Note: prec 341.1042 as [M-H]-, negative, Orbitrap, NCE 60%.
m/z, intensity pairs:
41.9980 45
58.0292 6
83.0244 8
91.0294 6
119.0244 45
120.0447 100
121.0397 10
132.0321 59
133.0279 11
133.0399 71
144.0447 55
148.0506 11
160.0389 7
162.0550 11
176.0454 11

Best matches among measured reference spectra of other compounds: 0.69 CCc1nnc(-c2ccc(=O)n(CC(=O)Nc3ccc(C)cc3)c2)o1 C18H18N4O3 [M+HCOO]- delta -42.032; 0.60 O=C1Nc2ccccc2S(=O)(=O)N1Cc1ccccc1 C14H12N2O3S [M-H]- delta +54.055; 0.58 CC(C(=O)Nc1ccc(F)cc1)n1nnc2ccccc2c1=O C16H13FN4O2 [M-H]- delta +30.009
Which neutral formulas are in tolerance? C12H15F5N4O2 (-0.1 ppm), C13H24Cl2N2O4 (+0.5 ppm), C13H14N10S (-2.6 ppm), C15H17F3N4S (-3.3 ppm), C17H15FN4O3 (-3.9 ppm); 40 CHNOPSFCl formulas within 5 ppm
Formula: C17H15FN4O3
Do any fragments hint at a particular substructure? 41.9980 = cyanate
What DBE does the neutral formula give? 12
What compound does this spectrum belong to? N-(2-FLUORO-5-METHYLPHENYL)-2-[5-(5-METHYL-1,3,4-OXADIAZOL-2-YL)-2-OXO-1,2-DIHYDROPYRIDIN-1-YL]ACETAMIDE
SMILES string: Cc1ccc(F)c(NC(=O)Cn2cc(-c3nnc(C)o3)ccc2=O)c1
